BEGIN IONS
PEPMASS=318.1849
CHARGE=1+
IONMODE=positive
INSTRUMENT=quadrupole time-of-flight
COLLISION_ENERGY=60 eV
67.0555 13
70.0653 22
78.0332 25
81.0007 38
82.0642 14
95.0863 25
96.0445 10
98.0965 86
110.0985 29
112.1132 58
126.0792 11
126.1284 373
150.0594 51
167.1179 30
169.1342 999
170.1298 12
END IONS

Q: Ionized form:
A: [M+H]+
Q: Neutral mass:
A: 317.1773
Q: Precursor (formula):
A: C14H28N3O3S+
Q: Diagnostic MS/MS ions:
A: 70.0653 = pyrrolinium (proline/pyrrolidine immonium)
Q: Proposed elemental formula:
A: C14H27N3O3S
Q: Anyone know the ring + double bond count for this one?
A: 3
Q: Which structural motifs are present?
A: tertiary amine; urea; piperidine; pyrrolidine
Q: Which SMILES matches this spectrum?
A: CN1CCC(CCNC(=O)N2CCC(S(C)(=O)=O)C2)CC1
